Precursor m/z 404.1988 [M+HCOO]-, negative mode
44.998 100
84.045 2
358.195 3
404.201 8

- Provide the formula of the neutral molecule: C20H26FN3O2
- What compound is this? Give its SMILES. O=C(NCC1(c2ccc(F)cc2)CC1)NC1CCN(C(=O)C2CC2)CC1
- MS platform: Orbitrap ID-X, MSn scans merged into one pseudo-MS2
- Which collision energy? merged NCE 15/20/40/60
